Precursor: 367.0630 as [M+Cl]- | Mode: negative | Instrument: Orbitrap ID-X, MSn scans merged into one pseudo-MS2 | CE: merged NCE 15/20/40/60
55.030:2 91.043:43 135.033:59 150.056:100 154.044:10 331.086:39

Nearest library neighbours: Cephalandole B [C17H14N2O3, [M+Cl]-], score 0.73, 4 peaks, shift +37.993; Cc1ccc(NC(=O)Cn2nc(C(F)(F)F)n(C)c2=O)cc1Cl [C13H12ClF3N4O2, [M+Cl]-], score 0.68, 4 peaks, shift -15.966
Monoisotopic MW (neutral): 332.0943
Which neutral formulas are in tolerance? C15H16N4O3S (-2.1 ppm), C9H15F3N4O6 (-2.3 ppm), C10H19F3N4OS2 (-4.9 ppm); 37 CHNOPSFCl formulas within 5 ppm
Anyone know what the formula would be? C15H16N4O3S
Formula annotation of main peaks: 331.086 C15H15N4O3S-; 154.044 C6H8N3S-; 150.056 C8H8NO2-; 91.043 C6H5N-
Number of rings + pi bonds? 10
Identify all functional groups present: ester, methoxy, urea, thioether, benzene ring, pyrazole
SMILES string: COC(=O)c1ccc(NC(=O)Nc2c3c(nn2C)CSC3)cc1
